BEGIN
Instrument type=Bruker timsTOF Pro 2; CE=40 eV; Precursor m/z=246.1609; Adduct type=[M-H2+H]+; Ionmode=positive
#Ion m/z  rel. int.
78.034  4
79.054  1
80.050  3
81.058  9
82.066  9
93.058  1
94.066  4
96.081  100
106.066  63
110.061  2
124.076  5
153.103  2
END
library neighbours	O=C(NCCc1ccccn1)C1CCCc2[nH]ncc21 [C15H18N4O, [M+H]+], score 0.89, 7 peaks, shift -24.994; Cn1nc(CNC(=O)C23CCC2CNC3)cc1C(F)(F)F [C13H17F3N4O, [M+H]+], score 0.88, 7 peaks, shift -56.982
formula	C14H21N3O
smiles	CN1CCC(CC(=O)NCCc2ccccn2)C1
